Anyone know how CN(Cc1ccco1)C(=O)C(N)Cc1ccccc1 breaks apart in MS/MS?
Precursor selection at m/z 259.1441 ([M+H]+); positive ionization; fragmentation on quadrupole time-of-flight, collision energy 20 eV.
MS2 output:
**>30%** 81.034 [C5H5O+]	200.107 [C13H14NO+]	259.144 [C15H19N2O2+]
**5-30%** 120.081 [C8H10N+]	134.097 [C9H12N+]
**<5%** 96.045 [C5H6NO+]	105.070 [C8H9+]	112.076 [C6H10NO+]	162.092 [C10H12NO+]
Collision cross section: 159.9
